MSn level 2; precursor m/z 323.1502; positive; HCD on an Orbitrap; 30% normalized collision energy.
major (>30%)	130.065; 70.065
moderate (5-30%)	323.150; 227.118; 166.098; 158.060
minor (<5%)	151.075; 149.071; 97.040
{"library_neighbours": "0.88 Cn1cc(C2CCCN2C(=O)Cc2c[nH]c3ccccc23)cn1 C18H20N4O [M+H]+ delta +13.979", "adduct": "[M+H]+", "neutral_mass": "322.1430", "candidate_formulas": "C18H18N4O2 (-0.2 ppm), C12H23ClF4N2O (-1.8 ppm), C13H21F3N4S (-3.0 ppm), C12H24Cl2N6 (-3.2 ppm); 21 CHNOPSFCl formulas within 5 ppm", "formula": "C18H18N4O2", "fragments": "166.098 C8H12N3O+; 130.065 C9H8N+; 70.065 C4H8N+", "diagnostic_ions": "130.065 = indolylmethyl (quinolinium), 70.065 = pyrrolinium (proline/pyrrolidine immonium)", "rdbe": "12", "groups": "amide, benzene ring, indole, pyrrolidine", "smiles": "O=C(Cc1c[nH]c2ccccc12)N1CCC(Oc2cnccn2)C1"}
